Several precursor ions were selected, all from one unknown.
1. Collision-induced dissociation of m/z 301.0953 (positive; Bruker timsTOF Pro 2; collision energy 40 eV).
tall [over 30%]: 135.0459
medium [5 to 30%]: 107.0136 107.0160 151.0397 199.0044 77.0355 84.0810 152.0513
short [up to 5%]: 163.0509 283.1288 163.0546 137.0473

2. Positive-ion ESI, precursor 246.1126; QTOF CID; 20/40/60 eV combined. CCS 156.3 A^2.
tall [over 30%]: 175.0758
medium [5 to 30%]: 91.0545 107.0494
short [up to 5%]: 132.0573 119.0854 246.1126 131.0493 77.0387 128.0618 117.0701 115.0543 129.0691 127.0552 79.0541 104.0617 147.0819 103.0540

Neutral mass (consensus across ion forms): 262.1321 from 301.0953 as [M+K]+; 262.1319 from 246.1126 as [M+H-NH3]+
1. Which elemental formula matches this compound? C14H18N2O3
2. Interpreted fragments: from the [M+H-NH3]+ precursor, 175.0758 C11H11O2+; 132.0573 C9H8O+; 119.0854 C9H11+; 107.0494 C7H7O+; 91.0545 C7H7+
3. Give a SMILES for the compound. CN(CC(N)=O)C(=O)c1cc2c(cc1O)CCCC2
